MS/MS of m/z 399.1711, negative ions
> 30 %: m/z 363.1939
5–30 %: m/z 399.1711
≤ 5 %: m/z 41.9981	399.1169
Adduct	[M+Cl]-
Formula	C20H24N6O
Precursor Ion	C20H24ClN6O-
Fragments	363.1939 C20H23N6O-
Smiles	CC(C)(C(=O)N1CCC(c2nc(-c3ccccc3)n[nH]2)CC1)c1cnc[nH]1
Instrument	Orbitrap ID-X
Collision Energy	NCE 15%
